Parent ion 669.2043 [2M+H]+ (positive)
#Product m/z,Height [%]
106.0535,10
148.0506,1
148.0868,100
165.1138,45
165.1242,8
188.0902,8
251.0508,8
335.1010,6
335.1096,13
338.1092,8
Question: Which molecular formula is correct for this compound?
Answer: C16H16ClFN4O
Question: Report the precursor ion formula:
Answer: C32H33Cl2F2N8O2+
Question: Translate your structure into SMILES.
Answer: Nc1ccc(C2CCCN2C(=O)Cc2c(F)cccc2Cl)nn1
Question: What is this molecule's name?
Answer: 1-[2-(6-aminopyridazin-3-yl)pyrrolidin-1-yl]-2-(2-chloro-6-fluorophenyl)ethan-1-one
Question: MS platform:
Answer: Bruker timsTOF Pro 2
Question: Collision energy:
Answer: 60 eV
Question: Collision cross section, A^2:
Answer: 239.8
